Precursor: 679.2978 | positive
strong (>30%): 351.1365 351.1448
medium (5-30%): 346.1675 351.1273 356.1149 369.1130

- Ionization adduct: [2M+Na]+
- Assigned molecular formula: C17H20N4O3
- MS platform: Bruker timsTOF Pro 2
- Energy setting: 20 eV
- CCS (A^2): 247.7
